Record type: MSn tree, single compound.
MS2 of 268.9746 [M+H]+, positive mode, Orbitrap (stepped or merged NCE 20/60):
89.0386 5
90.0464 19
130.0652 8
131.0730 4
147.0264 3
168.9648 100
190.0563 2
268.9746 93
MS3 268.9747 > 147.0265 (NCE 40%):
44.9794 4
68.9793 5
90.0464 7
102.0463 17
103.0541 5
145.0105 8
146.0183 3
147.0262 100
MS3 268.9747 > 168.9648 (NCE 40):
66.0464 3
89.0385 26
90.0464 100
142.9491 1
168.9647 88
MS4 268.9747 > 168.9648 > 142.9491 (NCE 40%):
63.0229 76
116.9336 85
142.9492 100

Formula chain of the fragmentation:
C10H10BrN2S+ -(C3H4N2S)-> C7H6Br+ -(C2H2)-> C5H4Br+
Composition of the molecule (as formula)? C10H9BrN2S
Class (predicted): Azoles / Thiazoles
Propose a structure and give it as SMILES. Nc1ncc(Cc2ccc(Br)cc2)s1
